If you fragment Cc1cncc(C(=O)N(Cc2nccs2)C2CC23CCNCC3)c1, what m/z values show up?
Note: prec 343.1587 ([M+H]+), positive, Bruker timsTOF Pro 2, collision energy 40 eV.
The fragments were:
92.050,490;96.081,23;98.006,135;108.081,47;110.097,128;120.045,999;122.060,47;122.097,23;234.070,57;258.161,23
